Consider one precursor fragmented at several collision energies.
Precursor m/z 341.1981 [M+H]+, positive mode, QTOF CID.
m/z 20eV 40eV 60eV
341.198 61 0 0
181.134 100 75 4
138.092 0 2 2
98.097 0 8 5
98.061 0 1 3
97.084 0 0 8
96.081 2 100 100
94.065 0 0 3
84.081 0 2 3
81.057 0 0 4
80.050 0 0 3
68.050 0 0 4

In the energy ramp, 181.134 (C10H17N2O+) starts as the base peak and 96.081 (C6H10N+) ends as it.
Which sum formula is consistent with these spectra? C19H24N4O2. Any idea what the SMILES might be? O=C1CCCN1C1CCCN(CCc2nc(-c3ccccc3)no2)C1.
